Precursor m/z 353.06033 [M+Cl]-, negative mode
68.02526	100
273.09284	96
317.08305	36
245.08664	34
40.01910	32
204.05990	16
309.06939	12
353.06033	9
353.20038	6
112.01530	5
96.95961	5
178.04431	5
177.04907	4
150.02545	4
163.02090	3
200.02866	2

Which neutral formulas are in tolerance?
C8H17F3N6S2 (+0.3 ppm), C8H17F2N4O5P (+1.5 ppm), C14H20Cl2N2O2 (+2.3 ppm), C13H14N6O2S (+3.3 ppm); 33 CHNOPSFCl formulas within 5 ppm
Best-fit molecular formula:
C13H14N6O2S
Parent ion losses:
ClH (hydrogen chloride) to 317.08305
Annotated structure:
CCc1cc2c(NCCn3cc(C(=O)O)nn3)ncnc2s1
MS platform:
Orbitrap ID-X, MSn scans merged into one pseudo-MS2
Collision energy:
merged NCE 15/20/40/60
